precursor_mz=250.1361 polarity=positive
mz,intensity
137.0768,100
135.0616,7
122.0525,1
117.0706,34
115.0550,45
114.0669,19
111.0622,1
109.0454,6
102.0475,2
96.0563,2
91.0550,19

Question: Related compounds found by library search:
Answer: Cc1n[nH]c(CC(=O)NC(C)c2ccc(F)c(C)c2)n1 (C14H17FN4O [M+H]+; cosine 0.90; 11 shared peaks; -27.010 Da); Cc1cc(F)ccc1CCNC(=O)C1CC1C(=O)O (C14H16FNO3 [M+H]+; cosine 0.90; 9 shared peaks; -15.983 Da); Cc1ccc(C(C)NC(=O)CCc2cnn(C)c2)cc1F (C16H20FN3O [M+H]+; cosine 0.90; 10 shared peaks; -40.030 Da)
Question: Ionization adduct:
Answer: [M+H]+
Question: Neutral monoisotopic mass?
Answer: 249.1277
Question: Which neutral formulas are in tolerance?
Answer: C12H21ClFNO (-3.0 ppm), C13H16FN3O (+4.3 ppm), C10H20FN3OS (-9.2 ppm); 9 CHNOPSFCl formulas within 10 ppm
Question: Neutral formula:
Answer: C13H16FN3O
Question: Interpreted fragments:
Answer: 137.0768 C9H10F+; 135.0616 C9H8F+; 114.0669 C4H8N3O+; 109.0454 C7H6F+
Question: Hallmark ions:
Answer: 109.0454 = fluorobenzyl
Question: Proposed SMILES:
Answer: Cc1cc(F)ccc1C(C)n1cc(CCO)nn1
Question: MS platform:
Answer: Bruker timsTOF Pro 2
Question: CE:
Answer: 40 eV
